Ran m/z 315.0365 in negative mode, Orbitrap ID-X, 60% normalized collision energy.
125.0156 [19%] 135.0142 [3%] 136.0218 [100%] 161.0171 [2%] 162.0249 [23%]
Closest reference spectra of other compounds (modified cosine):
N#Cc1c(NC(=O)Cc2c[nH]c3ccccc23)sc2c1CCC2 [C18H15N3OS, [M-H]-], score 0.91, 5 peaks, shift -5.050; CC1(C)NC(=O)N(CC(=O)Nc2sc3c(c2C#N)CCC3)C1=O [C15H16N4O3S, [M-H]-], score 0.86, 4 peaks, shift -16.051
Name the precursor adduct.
[M-H]-
Predicted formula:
C16H13ClN2OS
Identify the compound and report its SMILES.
N#Cc1c(NC(=O)Cc2ccc(Cl)cc2)sc2c1CCC2
